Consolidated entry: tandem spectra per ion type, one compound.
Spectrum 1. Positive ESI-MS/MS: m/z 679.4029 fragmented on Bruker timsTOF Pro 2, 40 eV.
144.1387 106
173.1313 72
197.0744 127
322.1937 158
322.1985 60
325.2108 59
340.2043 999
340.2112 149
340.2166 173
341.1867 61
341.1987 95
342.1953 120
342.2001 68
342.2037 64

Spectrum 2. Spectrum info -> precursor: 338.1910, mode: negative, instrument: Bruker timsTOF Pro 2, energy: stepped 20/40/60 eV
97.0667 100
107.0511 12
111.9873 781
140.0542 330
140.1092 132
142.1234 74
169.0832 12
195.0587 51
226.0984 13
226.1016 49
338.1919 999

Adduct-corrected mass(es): 339.1978 from 679.4029 as [2M+H]+, 339.1983 from 338.1910 as [M-H]-.
Anyone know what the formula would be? C17H29N3O2S
Main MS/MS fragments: from the [M-H]- precursor, 195.0587 C9H11N2OS-; 142.1234 C8H16NO-; 140.1092 C8H14NO-; 140.0542 C7H10NS-; 97.0667 C6H9O-
What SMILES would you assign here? n1cc(CNC(=O)N(C)CC2CCCCC2O)sc1CC(C)C
Name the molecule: 1-[(2-hydroxycyclohexyl)methyl]-1-methyl-3-{[2-(2-methylpropyl)-1,3-thiazol-5-yl]methyl}urea
